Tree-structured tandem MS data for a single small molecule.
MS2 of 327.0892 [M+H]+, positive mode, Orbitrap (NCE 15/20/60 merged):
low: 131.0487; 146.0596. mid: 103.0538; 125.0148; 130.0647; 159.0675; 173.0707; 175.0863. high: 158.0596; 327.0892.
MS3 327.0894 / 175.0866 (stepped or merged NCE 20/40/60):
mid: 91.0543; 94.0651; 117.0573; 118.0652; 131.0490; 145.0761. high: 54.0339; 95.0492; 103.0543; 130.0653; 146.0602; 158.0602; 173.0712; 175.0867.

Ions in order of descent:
C18H16ClN2O2+, minus C8H5ClO gives C10H11N2O+
1. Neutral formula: C18H15ClN2O2
2. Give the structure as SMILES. n1cc(CNC(=O)Cc2ccccc2Cl)cc(-c2ccco2)c1
